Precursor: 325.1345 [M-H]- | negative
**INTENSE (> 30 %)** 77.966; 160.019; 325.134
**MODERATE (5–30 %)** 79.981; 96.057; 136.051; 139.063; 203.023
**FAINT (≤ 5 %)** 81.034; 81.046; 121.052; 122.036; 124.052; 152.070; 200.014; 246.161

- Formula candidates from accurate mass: C14H22N4O3S (+1.6 ppm), C19H19FN2O2 (-3.9 ppm), C16H23ClN2O3 (+6.3 ppm), C18H24ClFO2 (-9.5 ppm); 44 CHNOPSFCl formulas within 10 ppm
- Anyone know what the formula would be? C14H22N4O3S
- Neutral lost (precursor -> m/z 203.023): C9H14
- What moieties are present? amide; sulfonamide; pyrazole
- Structure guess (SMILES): Cn1ncc(C(=O)NCCC2=CCCCCC2)c1S(N)(=O)=O
- Which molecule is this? N-[2-(cyclohept-1-en-1-yl)ethyl]-1-methyl-5-sulfamoyl-1H-pyrazole-4-carboxamide
- Instrument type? Bruker timsTOF Pro 2
- Which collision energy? 40 eV
- CCS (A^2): 174.4
